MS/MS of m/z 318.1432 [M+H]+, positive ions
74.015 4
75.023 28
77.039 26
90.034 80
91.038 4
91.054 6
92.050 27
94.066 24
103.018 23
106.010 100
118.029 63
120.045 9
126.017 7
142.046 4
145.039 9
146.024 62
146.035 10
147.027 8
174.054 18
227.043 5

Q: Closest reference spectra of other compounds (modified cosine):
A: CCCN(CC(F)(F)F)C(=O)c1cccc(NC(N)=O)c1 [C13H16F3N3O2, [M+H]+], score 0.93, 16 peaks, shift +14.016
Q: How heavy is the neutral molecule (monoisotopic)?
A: 317.1351
Q: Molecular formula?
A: C14H18F3N3O2
Q: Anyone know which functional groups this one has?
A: amide, urea, benzene ring, trifluoromethyl
Q: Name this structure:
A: 3-(carbamoylamino)-N-(2-methylpropyl)-N-(2,2,2-trifluoroethyl)benzamide
Q: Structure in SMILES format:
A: CC(C)CN(CC(F)(F)F)C(=O)c1cccc(NC(N)=O)c1
Q: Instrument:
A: Bruker timsTOF Pro 2
Q: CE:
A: 60 eV
Q: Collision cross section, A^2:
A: 168.5
